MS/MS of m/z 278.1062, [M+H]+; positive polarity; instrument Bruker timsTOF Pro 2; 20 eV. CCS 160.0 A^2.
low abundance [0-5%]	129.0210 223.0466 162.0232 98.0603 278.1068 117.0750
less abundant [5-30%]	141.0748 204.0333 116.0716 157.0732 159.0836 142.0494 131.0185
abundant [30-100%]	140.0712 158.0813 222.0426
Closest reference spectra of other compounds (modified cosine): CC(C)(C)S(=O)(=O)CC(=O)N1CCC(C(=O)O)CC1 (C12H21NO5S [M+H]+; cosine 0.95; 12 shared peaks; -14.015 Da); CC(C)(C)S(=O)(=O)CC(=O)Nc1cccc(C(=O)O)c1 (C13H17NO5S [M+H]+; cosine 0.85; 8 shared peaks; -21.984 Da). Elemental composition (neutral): C11H19NO5S. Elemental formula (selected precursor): C11H20NO5S+. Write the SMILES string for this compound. CC(C)(C)S(=O)(=O)CC(=O)N1CCC(C(=O)O)C1.
